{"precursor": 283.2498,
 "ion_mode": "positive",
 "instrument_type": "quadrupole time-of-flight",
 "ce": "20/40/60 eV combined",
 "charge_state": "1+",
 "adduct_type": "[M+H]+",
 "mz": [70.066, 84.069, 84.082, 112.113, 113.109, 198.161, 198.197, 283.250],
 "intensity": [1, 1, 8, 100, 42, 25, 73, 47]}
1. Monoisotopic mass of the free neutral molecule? 282.2420
2. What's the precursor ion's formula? C15H31N4O+
3. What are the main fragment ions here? 198.197 C11H24N3+; 113.109 C6H13N2+; 112.113 C7H14N+
4. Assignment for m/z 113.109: C6H13N2+
5. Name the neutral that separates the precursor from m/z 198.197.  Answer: C4H7NO
6. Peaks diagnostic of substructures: 84.082 = tetrahydropyridinium (piperidine type)
7. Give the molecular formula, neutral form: C15H30N4O
8. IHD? 3
9. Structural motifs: tertiary amine; urea; piperidine; piperazine
10. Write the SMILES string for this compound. CC(C)NC(=O)N1CCN(CCN2CCCCC2)CC1
